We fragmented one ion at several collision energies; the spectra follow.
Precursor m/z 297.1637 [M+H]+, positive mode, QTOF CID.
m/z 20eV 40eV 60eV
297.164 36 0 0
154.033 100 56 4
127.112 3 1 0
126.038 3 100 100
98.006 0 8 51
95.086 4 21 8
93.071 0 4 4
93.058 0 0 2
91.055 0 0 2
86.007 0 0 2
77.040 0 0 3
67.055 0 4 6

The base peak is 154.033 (C7H8NOS+) when the collision energy is low and 126.038 (C6H8NS+) when it is high.
1. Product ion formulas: 154.033 C7H8NOS+, 126.038 C6H8NS+, 98.006 C4H4NS+, 95.086 C7H11+
2. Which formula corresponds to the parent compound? C15H24N2O2S
3. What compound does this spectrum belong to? N-(3-methoxy-2,2,3-trimethylcyclobutyl)-4-(1,3-thiazol-2-yl)butanamide
4. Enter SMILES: COC1(C)CC(NC(=O)CCCc2nccs2)C1(C)C
